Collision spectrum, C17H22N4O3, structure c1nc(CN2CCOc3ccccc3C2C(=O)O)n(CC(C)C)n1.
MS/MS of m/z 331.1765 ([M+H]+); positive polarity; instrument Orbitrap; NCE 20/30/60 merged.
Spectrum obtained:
strong (>30%): 148.0756 [C9H10NO+] 178.0864 [C10H12NO2+] 206.0813 [C11H12NO3+] 285.1714 [C16H21N4O+] 331.1764 [C17H23N4O3+]
medium (5-30%): 56.0492 [C3H6N+] 58.0649 [C3H8N+] 70.0398 [C2H4N3+] 126.1025 [C6H12N3+] 133.0282 [C8H5O2+] 162.0914 [C10H12NO+]
weak (<5%): 42.0337 [C2H4N+] 57.0697 [C4H9+] 100.0754 131.0490 [C9H7O+] 140.1182 [C7H14N3+] 142.1224 169.1334 244.1006
